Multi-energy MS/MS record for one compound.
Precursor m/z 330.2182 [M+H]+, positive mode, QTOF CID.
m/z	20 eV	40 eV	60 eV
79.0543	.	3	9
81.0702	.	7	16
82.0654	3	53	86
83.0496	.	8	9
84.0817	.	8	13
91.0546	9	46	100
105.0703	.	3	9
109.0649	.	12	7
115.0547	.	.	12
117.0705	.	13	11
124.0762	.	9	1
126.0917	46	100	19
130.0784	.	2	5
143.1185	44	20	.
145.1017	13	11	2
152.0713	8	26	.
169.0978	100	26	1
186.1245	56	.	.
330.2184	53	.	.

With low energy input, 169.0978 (C8H13N2O2+) is the prominent product ion; with high energy input, 91.0546 (C7H7+) is.
1. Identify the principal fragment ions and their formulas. 186.1245 C8H16N3O2+, 169.0978 C8H13N2O2+, 152.0713 C8H10NO2+, 145.1017 C11H13+, 143.1185 C7H15N2O+, 126.0917 C7H12NO+, 117.0705 C9H9+, 115.0547 C9H7+
2. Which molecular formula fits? C19H27N3O2
3. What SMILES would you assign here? NC(=O)CC1CCN(C(=O)NC(Cc2ccccc2)C2CC2)CC1
